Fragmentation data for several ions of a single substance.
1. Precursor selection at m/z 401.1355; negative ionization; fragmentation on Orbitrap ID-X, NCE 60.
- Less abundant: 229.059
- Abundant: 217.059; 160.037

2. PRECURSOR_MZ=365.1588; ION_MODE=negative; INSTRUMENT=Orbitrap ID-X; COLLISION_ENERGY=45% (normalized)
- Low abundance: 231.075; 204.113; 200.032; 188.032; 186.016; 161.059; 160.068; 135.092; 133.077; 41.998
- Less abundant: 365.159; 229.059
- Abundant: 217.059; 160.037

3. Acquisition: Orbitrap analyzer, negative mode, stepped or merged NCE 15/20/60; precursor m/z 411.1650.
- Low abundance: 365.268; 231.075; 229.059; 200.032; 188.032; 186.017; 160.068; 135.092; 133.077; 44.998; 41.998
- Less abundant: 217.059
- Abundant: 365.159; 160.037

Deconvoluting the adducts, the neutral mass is 366.1661 from 401.1355 as [M+Cl]-, 366.1661 from 365.1588 as [M-H]-, 366.1668 from 411.1650 as [M+HCOO]-.
Formula	C18H21F3N4O
Fragments	from the [M+Cl]- precursor, 160.037 C7H5F3N-
Smiles	Cn1nccc1C1CCCN(CC(=O)Nc2cccc(C(F)(F)F)c2)C1
